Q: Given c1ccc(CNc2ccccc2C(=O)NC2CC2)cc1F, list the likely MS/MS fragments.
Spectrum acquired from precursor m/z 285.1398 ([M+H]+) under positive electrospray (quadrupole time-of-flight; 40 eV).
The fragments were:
228.082 <30> 227.074 <10> 211.056 <12> 208.076 <10> 183.061 <13> 132.045 <80> 123.024 <14> 109.045 <100>
CCS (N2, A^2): 165.9
